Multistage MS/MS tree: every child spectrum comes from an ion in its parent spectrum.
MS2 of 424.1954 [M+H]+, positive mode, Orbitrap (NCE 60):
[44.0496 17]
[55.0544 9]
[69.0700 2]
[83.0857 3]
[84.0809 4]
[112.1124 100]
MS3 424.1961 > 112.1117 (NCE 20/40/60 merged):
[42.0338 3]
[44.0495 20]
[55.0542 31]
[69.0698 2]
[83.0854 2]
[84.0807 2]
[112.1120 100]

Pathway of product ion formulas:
C20H25F3N5O2+ -(C13H11F3N4O2)-> C7H14N+
Question: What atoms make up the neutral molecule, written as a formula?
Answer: C20H24F3N5O2
Question: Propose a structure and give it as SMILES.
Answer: CC1CCCCN1CC(=O)Nc1ccc(F)c(NC(=O)c2cnn(C)c2C(F)F)c1
